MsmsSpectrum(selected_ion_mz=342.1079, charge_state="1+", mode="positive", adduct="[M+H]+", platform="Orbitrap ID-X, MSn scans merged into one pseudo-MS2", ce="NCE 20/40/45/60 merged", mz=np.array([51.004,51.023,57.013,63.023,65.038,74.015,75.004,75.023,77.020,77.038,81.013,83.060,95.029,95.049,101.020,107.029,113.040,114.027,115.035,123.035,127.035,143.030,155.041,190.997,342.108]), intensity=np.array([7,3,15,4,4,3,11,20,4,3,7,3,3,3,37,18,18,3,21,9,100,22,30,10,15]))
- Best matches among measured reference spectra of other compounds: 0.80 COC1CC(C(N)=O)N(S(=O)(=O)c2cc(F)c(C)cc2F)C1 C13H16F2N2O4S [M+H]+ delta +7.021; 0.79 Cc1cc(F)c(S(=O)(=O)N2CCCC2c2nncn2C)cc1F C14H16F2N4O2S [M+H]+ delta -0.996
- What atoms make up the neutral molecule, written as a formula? C15H17F2N3O2S
- What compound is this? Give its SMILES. Cc1cnn(C2CCN(S(=O)(=O)c3cc(F)c(C)cc3F)C2)c1
